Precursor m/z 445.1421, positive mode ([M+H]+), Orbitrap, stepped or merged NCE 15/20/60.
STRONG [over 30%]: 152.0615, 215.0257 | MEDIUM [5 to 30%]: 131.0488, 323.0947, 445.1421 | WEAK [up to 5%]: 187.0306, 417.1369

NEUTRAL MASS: 444.1353
PRECURSOR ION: C25H22ClN4O2+
FORMULA: C25H21ClN4O2
RDBE: 17
GROUPS: amide, benzene ring, aryl chloride
SMILES: O=C(c1ccc(-c2cccc(Cl)c2)cc1)N1CC(n2cc(COc3ccccc3)nn2)C1
